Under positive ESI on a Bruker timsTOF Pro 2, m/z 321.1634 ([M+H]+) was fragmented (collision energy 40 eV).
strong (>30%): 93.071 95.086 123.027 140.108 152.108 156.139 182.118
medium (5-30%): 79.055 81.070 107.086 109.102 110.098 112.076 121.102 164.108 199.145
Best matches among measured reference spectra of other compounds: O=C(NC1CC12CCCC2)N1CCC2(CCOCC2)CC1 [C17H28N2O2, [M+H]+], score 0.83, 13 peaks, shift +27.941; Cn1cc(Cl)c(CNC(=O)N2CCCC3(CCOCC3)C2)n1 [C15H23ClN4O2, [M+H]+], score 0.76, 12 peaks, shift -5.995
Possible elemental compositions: C11H23F3N2O5 (+0.7 ppm), C17H24N2O2S (+0.9 ppm), C18H25O3P (+6.2 ppm), C9H23ClF2N6O2 (+6.9 ppm), C9H20F4N6O2 (-7.1 ppm); 35 CHNOPSFCl formulas within 10 ppm
What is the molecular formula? C17H24N2O2S
MS2 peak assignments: 182.118 C10H16NO2+, 140.108 C8H14NO+, 123.027 C7H7S+
Functional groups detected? urea, piperidine, thiophene
What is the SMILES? N(C(=O)N1CCC2(CCOCC2)CC1)C1CC1c1ccsc1
